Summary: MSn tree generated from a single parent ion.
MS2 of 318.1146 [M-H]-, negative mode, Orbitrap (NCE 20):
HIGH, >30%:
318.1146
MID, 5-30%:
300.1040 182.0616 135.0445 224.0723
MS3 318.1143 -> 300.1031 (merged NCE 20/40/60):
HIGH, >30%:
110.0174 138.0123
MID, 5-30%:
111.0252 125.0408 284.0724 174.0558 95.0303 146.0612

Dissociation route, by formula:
C17H17FNO4- -(H2O)-> C17H15FNO3-
Q: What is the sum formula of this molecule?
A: C17H18FNO4
Q: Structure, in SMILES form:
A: COc1ccc(C(=O)NCC2(O)CCCc3occc32)cc1F
